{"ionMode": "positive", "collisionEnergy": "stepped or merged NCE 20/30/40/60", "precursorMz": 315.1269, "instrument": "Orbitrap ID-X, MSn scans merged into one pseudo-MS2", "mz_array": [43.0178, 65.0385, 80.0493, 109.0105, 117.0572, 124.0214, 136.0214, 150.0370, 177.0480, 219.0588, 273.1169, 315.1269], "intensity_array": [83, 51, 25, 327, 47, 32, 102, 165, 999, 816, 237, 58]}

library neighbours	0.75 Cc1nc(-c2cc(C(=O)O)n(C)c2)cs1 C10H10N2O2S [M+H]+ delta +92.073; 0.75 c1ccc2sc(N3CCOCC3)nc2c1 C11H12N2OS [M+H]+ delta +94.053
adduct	[M+H]+
candidate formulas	C16H18N4OS (-1.6 ppm), C8H20ClFN8S (-2.5 ppm), C17H24Cl2O (-2.5 ppm), C9H15FN10S (+3.3 ppm); 20 CHNOPSFCl formulas within 5 ppm
formula	C16H18N4OS
precursor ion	C16H19N4OS+
fragments	273.1169 C14H17N4S+, 219.0588 C11H11N2OS+, 177.0480 C9H9N2S+, 136.0214 C7H6NS+, 43.0178 C2H3O+
neutral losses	C2H2O (ketene) to 273.1169
smiles	CC(=O)N(CCn1nc(C)cc1C)c1nc2ccccc2s1
